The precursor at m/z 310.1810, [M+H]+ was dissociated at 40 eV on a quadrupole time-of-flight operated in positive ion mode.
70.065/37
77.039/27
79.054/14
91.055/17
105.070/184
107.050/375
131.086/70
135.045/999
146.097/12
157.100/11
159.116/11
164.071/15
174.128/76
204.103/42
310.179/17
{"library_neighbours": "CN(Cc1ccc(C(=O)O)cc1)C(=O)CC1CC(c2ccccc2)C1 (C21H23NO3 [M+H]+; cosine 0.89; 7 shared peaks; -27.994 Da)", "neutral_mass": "309.1729", "candidate_formulas": "C20H23NO2 (+2.7 ppm), C14H25F2NO4 (-4.7 ppm), C9H23N7O5 (-7.6 ppm); 20 CHNOPSFCl formulas within 10 ppm", "formula": "C20H23NO2", "smiles": "Cc1ccc(CC2CCCN2Cc2ccc(C(=O)O)cc2)cc1"}
